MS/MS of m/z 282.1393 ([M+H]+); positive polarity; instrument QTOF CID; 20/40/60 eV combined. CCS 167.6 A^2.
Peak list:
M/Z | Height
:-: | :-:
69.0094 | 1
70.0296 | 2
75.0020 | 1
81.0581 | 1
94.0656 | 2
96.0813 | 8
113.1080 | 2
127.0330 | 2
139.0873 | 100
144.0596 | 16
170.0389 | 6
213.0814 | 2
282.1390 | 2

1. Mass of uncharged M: 281.1310
2. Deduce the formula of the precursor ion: C12H20N5OS+
3. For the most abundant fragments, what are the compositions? 170.0389 C6H8N3OS+; 144.0596 C5H10N3S+; 139.0873 C7H11N2O+; 96.0813 C6H10N+
4. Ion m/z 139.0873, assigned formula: C7H11N2O+
5. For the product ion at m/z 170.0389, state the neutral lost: C6H12N2
6. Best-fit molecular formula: C12H19N5OS
7. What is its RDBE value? 6
8. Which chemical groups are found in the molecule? tertiary amine; urea
9. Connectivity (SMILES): CC(C)c1nnc(NC(=O)NCCN2CC=CC2)s1
